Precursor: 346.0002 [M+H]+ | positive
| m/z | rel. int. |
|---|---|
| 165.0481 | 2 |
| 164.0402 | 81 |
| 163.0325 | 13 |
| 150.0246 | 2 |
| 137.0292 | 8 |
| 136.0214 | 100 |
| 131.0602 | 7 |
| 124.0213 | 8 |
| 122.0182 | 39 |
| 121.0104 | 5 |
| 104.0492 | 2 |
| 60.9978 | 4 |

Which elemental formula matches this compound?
C15H12BrN3S
Annotate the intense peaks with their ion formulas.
164.0402 C8H8N2S+; 163.0325 C8H7N2S+
Moieties:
benzene ring, thiazole, aryl bromide
What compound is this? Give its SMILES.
Cn1c(=NN=Cc2ccc(Br)cc2)sc2ccccc21
MS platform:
Orbitrap ID-X
Collision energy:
NCE 60
